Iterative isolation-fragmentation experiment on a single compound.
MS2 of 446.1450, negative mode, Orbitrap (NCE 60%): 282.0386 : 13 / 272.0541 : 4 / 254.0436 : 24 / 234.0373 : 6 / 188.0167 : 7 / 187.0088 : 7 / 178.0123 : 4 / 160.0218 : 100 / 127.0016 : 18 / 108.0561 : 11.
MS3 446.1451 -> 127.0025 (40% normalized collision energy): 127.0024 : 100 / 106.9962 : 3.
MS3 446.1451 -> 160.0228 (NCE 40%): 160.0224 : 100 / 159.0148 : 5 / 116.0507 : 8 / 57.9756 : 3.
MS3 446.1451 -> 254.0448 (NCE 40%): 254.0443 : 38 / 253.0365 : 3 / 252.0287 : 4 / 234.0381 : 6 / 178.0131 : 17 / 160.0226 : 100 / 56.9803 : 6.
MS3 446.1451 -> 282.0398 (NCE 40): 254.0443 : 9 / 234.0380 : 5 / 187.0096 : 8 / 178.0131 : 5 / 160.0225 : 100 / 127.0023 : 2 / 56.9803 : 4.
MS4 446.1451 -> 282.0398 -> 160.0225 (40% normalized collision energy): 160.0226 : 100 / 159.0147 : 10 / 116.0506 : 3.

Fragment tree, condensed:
C24H21FN5OS- -(C18H17N5O)-> C6H4FS-
C24H21FN5OS- -(C15H15FN4O)-> C9H6NS-
C24H21FN5OS- -(C9H12N4O)-> C15H9FNS-
C24H21FN5OS- -(C8H12N4)-> C16H9FNOS- -(C7H3FO)-> C9H6NS-
adduct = [M-H]-
formula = C24H22FN5OS
smiles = O=C(Cc1c(Sc2cccc(F)c2)[nH]c2ccccc12)N1CCN(c2ncccn2)CC1
name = 2-{2-[(3-FLUOROPHENYL)SULFANYL]-1H-INDOL-3-YL}-1-[4-(PYRIMIDIN-2-YL)PIPERAZIN-1-YL]ETHAN-1-ONE
